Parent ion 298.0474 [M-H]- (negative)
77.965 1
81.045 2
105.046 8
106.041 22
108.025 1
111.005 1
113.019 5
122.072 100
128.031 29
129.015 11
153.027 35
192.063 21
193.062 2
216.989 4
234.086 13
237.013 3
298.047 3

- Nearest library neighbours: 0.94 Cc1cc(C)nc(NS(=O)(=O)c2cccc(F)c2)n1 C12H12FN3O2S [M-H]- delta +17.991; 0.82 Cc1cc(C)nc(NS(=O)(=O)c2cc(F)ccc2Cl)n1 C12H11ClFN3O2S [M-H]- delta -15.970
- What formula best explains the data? C12H11F2N3O2S
- Resolved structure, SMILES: c1(F)cc(F)cc(S(=O)(=O)Nc2nc(C)cc(C)n2)c1
- Instrument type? Bruker timsTOF Pro 2
- Collision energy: 40 eV
- CCS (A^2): 252.6
